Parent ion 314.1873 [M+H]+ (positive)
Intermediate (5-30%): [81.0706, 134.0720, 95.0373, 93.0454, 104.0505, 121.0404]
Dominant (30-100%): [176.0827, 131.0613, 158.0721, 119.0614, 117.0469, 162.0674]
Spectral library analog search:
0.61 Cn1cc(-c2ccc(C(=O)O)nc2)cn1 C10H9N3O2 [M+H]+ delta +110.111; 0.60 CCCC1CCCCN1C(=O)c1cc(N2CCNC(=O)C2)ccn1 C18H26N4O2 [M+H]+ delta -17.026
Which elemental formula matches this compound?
C18H23N3O2
Suggested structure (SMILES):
C=CC1(CC(=O)Nc2cn(C)nc2-c2ccco2)CCCCC1
Instrument:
Bruker timsTOF Pro 2
Collision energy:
60 eV
CCS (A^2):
179.5
